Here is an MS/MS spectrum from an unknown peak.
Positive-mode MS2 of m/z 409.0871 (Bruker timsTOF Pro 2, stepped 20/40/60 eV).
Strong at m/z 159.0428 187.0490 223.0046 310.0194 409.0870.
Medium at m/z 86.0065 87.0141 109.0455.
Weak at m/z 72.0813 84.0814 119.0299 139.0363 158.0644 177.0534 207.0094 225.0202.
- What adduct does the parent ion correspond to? [M+H]+
- What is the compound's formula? C16H19F3N2O3S2
- SMILES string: Cc1ccc(S(=O)(=O)N2CSCC2C(=O)N(C)C2CC2)cc1C(F)(F)F
